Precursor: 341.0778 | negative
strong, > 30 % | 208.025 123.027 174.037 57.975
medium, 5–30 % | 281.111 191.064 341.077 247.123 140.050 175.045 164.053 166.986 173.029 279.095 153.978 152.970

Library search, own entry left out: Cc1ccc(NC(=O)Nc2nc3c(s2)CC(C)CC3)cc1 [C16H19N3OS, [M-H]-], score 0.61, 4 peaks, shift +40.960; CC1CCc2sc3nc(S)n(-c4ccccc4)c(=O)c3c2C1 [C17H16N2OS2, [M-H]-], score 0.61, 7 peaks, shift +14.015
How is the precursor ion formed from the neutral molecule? [M-H]-
Anyone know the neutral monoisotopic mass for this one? 342.0861
Formula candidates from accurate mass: C10H17ClF2N6OS (+2.8 ppm), C18H18N2OS2 (-2.9 ppm), C11H23N2O4PS2 (+4.1 ppm); 52 CHNOPSFCl formulas within 5 ppm
Best-fit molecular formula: C18H18N2OS2
Formula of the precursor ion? C18H17N2OS2-
Proper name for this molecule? 3-(4-methylphenyl)-2-thioxo-1,2,3,5,6,7,8,9-octahydro-4H-cyclohepta[4,5]thieno[2,3-d]pyrimidin-4-one
Proposed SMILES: Cc1ccc(-n2c(=S)[nH]c3sc4c(c3c2=O)CCCCC4)cc1
Instrument: Orbitrap ID-X
Energy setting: 60% (normalized)
